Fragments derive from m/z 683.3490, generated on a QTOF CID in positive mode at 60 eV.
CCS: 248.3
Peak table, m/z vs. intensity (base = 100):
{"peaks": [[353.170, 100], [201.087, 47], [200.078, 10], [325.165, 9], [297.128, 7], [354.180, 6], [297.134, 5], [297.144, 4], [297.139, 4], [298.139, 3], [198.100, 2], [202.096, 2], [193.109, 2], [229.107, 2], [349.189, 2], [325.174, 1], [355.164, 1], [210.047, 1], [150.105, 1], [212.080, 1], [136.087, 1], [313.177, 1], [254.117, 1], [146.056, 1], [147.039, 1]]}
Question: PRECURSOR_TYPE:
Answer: [2M+Na]+
Question: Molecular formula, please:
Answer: C16H22N6O2
Question: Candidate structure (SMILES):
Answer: Cn1cc(N2CCCC(n3cc(CC4(O)CCC4)nn3)C2=O)cn1
